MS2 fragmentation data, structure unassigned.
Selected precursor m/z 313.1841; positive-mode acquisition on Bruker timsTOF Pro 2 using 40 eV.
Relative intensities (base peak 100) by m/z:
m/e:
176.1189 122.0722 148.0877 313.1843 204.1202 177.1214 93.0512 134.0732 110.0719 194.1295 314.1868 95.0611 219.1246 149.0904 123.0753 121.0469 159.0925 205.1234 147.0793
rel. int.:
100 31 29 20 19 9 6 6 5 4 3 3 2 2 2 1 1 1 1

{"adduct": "[M+H]+", "formula": "C15H22F2N4O", "smiles": "Cc1ccc(N2CCCC(NC(=O)C(C)(C)C(F)F)C2)nn1"}
